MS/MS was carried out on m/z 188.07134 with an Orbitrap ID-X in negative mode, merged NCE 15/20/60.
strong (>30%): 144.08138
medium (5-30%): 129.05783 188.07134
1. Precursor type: [M-H]-
2. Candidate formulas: C11H11NO2 (-1.9 ppm), C6H12ClN5 (+2.6 ppm), C6H11F4NO (+5.0 ppm)
3. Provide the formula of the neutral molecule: C11H11NO2
4. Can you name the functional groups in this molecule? carboxylic acid, benzene ring, indole
5. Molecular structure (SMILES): Cc1cc2ccccc2n1CC(=O)O
